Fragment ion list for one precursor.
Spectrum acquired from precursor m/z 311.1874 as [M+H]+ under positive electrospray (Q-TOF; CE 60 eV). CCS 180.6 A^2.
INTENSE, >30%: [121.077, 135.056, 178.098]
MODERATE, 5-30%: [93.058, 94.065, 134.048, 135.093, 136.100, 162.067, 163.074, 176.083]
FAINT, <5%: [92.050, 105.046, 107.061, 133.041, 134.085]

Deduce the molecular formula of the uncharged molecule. C18H22N4O. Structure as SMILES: CN(C)c1ccc(CNC(=O)N2CCc3ccccc3C2)cn1. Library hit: N-{[6-(dimethylamino)pyridin-3-yl]methyl}-1,2,3,4-tetrahydroisoquinoline-2-carboxamide.
